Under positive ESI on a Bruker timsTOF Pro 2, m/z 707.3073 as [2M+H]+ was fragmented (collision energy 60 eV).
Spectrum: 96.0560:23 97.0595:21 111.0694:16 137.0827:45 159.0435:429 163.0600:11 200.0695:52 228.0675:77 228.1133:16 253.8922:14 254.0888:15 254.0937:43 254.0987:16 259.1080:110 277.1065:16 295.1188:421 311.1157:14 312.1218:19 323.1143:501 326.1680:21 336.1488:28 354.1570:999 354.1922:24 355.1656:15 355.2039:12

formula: C18H19N5O3
smiles: CNC(=O)C1Cn2c(C)nnc2CN1C(=O)c1cc2cc(C)ccc2o1
name: N,3-dimethyl-7-(5-methyl-1-benzofuran-2-carbonyl)-5H,6H,7H,8H-[1,2,4]triazolo[4,3-a]pyrazine-6-carboxamide
